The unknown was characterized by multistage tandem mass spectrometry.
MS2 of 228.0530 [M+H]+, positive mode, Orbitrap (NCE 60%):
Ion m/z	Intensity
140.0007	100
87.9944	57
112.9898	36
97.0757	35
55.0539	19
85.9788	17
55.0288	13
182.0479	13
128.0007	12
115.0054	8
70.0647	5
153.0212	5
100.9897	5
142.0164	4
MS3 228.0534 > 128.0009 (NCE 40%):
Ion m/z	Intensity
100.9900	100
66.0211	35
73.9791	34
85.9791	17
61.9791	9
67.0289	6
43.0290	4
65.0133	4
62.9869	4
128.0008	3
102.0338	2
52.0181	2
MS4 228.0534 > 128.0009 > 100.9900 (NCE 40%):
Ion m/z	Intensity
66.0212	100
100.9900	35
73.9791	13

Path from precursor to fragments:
C9H11ClN3O2+ -(C5H8O2)-> C4H3ClN3+ -(CHN)-> C3H2ClN2+
MolecularFormula:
C9H10ClN3O2
Output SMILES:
O=C(O)c1nc(N2CCCC2)ncc1Cl
Best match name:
5-chloro-2-(pyrrolidin-1-yl)pyrimidine-4-carboxylic acid
